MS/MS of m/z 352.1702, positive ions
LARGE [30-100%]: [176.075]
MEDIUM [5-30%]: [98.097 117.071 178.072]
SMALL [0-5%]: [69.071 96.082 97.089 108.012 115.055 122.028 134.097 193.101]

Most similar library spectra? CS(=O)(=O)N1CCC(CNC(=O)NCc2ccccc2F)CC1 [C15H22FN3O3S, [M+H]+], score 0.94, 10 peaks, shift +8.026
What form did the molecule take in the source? [M+H]+
Candidate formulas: C12H20F3N7O2 (-0.4 ppm), C17H25N3O3S (+3.6 ppm), C14H29N3O3S2 (-6.0 ppm), C12H26ClN7OS (+6.0 ppm); 47 CHNOPSFCl formulas within 10 ppm
What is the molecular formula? C17H25N3O3S
SMILES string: CS(=O)(=O)N1CCC(CNC(=O)NC2Cc3ccccc3C2)CC1
MS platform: Bruker timsTOF Pro 2
Collision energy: 40 eV
CCS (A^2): 181.8
